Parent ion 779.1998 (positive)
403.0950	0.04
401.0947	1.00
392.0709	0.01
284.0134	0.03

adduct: [2M+Na]+
neutral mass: 378.1050
formula: C18H19FN2O4S
rdbe: 10
instrument: Bruker timsTOF Pro 2
collision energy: 60 eV
ccs: 270.9
